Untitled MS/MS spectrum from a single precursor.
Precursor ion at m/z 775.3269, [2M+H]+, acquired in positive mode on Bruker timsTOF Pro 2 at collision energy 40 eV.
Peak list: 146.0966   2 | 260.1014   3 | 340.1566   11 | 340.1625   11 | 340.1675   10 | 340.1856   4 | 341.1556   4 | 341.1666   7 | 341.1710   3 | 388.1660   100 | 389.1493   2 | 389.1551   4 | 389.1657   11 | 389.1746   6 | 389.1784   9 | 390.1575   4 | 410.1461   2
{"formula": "C18H24F3N3OS", "smiles": "CSC1CCCC(NC(=O)C2CCc3nc(C)nc(C(F)(F)F)c3C2)C1"}
